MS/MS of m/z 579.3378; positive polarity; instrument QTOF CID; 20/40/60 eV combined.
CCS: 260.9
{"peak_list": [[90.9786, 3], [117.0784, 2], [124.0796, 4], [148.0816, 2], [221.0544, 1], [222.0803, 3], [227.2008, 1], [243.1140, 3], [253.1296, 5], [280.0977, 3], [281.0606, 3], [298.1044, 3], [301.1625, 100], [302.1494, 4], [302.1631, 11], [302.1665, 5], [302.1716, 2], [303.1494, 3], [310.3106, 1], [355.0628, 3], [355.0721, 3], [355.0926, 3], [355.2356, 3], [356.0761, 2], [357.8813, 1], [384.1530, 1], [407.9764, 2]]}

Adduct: [2M+Na]+
Formula: C14H22N4O2
Groups: amide
Smiles: C=CC1OCCC1NC(=O)c1cn(CCC(C)C)nn1
